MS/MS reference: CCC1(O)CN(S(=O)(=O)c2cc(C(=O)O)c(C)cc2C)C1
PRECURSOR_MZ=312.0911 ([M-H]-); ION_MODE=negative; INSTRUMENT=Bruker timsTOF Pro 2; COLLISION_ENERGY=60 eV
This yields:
Major	63.9630 105.0708
Moderate	121.0661 130.0662 149.0612
Minor	71.0501 74.9911 149.0651 169.0368
CCS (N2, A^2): 168.1
